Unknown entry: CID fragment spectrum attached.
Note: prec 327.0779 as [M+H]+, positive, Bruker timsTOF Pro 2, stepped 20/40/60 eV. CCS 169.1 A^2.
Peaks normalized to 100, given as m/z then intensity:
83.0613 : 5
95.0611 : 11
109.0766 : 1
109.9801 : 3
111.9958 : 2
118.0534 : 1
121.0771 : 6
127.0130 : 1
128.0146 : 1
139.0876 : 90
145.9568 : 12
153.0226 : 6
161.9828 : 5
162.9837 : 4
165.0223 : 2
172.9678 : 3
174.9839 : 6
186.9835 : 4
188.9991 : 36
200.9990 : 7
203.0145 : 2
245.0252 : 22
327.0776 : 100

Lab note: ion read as [M+H]+, so M = 327.0779 - 1.0073 = 326.0706 Da.
90 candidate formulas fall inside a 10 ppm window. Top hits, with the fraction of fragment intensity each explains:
C8H13F2N6O4P +0.7 ppm, 100%
C14H16Cl2N4O +1.6 ppm, 97%
C12H12ClFN6O2 +3.7 ppm, 100%
C11H12FN6O3P +4.2 ppm, 100%
Rather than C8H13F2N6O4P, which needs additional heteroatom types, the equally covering C14H16Cl2N4O is selected (+1.6 ppm, RDBE 8).
Fragment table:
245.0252 C10H11Cl2N2O+, loss of C4H6N2
200.9990 C8H7Cl2N2+, loss of C6H10N2O
188.9991 C7H7Cl2N2+, loss of C7H10N2O
174.9839 C6H5Cl2N2+, loss of C8H12N2O
145.9568 C5H2Cl2N+, loss of C9H15N3O
139.0876 C7H11N2O+, loss of C7H6Cl2N2
95.0611 C5H7N2+, loss of C9H10Cl2N2O
The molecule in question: 4-(3,5-dichloropyridin-2-yl)-2-[(4-methyl-1H-pyrazol-1-yl)methyl]morpholine (C14H16Cl2N4O), SMILES Cc1cnn(CC2CN(c3ncc(Cl)cc3Cl)CCO2)c1.
